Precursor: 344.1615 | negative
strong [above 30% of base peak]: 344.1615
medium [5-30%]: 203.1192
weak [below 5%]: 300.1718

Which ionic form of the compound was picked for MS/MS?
[M-H]-
Computed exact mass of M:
345.1689
Which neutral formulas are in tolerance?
C18H23N3O4 (-0.2 ppm), C18H29ClFNS (-1.6 ppm), C11H29ClN5O3P (-2.5 ppm), C11H20FN9O3 (+4.2 ppm); 25 CHNOPSFCl formulas within 5 ppm
Identify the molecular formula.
C18H23N3O4
For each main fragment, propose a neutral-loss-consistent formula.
203.1192 C12H15N2O-
Predicted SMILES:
O=C(O)c1ccc(NC(=O)C2CCN(C(=O)N3CCCC3)CC2)cc1
Instrument:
Orbitrap ID-X
Energy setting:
20% (normalized)
